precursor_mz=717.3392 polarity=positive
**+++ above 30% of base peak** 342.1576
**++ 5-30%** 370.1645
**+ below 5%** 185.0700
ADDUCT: [2M+Na]+
FORMULA: C20H21N5O
GROUPS: amide, benzene ring
SMILES: Cc1ccc(-c2nnn(CC(=O)NC3CC3c3ccccc3C)n2)cc1
INSTRUMENT: Bruker timsTOF Pro 2
COLLISION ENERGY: 40 eV
CCS: 260.2
